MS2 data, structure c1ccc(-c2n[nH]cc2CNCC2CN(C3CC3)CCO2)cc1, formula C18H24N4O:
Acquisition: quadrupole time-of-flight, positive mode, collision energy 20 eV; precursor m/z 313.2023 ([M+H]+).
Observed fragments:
#peak_mz;norm. int.;assignment
128.108;26;C7H14NO+
157.077;60;C10H9N2+
157.134;100;C8H17N2O+
186.103;2;C11H12N3+
313.203;6;C18H25N4O+
CCS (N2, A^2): 174.6
